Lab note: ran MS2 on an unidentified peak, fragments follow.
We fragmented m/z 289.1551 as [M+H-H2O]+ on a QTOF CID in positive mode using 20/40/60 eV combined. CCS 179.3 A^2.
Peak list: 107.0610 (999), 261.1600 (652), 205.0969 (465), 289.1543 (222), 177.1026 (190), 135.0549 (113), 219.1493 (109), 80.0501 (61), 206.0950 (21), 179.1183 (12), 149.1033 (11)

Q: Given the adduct [M+H-H2O]+, what is the neutral mass? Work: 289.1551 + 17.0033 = 306.1584 Da.
24 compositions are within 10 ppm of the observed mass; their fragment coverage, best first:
C16H22N2O4 +1.4 ppm, 99%
C10H23N6O3P +4.8 ppm, 99%
C9H19FN8O3 +6.4 ppm, 99%
C9H22N8O2S -0.8 ppm, 95%
C11H23ClN6O2 +4.2 ppm, 87%
Fragment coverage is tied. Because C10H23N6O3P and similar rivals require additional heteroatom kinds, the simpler C16H22N2O4 is chosen (+1.4 ppm; RDBE 7).
Peak-by-peak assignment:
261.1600 C15H21N2O2+, loss of carbon monoxide (CO)
205.0969 C11H13N2O2+, loss of C5H8O
177.1026 C10H13N2O+, loss of C6H8O2
135.0549 C7H7N2O+, loss of C9H14O2
107.0610 C6H7N2+, loss of C10H14O3
Assign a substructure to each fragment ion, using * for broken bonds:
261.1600 *C(C)(C)CC(=O)Nc1ccc(NC(=O)C(C)C)cc1
205.0969 *C(=O)Nc1ccc(NC(=O)C(C)C)cc1
177.1026 *Nc1ccc(NC(=O)C(C)C)cc1
107.0610 *Nc1ccc(N*)cc1
These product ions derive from CC(C)C(=O)Nc1ccc(NC(=O)CC(C)(C)C(=O)O)cc1, molecular formula C16H22N2O4.
